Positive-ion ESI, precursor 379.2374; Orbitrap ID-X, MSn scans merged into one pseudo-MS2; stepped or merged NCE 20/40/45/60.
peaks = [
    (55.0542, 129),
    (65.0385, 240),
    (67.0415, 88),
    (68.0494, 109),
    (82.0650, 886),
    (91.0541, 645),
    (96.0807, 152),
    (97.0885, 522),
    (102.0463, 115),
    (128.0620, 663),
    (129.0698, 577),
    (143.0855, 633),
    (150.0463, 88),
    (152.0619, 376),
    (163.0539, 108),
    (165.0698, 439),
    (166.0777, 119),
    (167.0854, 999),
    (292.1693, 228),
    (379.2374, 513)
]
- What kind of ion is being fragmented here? [M+H]+
- Anyone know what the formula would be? C24H30N2O2
- State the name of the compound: doxapram
- What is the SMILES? CCN1CC(CCN2CCOCC2)C(c2ccccc2)(c2ccccc2)C1=O
